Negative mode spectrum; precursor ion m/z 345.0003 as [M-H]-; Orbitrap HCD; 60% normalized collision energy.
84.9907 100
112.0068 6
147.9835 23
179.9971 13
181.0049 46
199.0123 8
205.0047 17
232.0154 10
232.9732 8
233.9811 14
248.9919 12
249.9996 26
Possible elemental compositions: C13H12FO6PS (-0.1 ppm), C12H6ClF3N4O3 (-1.4 ppm), C11H10ClF3O7 (+2.5 ppm), C9H12ClF5O4S (+3.1 ppm), C8H12F5O5PS (+3.6 ppm); 72 CHNOPSFCl formulas within 5 ppm
Top-ranked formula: C12H6ClF3N4O3
Compound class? Benzimidazoles
Please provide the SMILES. [nH]1c(-n2cc(C(=O)O)cn2)nc2cc(OC(F)(F)F)c(Cl)cc12
